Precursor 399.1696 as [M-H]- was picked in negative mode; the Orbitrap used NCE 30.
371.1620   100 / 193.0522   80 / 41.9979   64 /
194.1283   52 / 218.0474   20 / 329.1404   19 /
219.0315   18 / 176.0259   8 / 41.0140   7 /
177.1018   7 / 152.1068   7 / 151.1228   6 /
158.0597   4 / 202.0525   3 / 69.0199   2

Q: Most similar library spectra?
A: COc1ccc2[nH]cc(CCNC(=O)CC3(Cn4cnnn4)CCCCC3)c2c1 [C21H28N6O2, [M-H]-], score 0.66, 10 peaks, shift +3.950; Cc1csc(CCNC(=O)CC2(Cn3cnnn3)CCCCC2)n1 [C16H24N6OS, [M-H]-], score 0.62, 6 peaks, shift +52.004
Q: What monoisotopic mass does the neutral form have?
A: 400.1778
Q: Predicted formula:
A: C20H25ClN6O
Q: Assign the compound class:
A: Indoles and derivatives / Indoles
Q: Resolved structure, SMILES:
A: O=C(CC1(Cn2cnnn2)CCCCC1)NCCc1c[nH]c2ccc(Cl)cc12
